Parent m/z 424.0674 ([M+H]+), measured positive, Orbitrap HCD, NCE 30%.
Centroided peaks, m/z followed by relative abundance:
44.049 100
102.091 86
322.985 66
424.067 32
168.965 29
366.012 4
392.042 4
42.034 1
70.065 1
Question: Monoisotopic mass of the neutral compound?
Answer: 423.0616
Question: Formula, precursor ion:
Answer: C18H23BrN3O2S+
Question: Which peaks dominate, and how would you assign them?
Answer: 392.042 C17H19BrN3OS+, 322.985 C13H12BrN2OS+, 168.965 C7H6Br+, 102.091 C5H12NO+, 44.049 C2H6N+
Question: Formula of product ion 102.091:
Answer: C5H12NO+
Question: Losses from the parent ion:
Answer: CH4O (methanol) to 392.042
Question: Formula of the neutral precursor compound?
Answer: C18H22BrN3O2S
Question: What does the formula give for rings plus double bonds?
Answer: 9
Question: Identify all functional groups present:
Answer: methoxy, tertiary amine, thioether, benzene ring, pyrimidine, aryl bromide
Question: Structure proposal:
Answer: COCCCN1CCc2[nH]c(SCc3cccc(Br)c3)nc(=O)c2C1
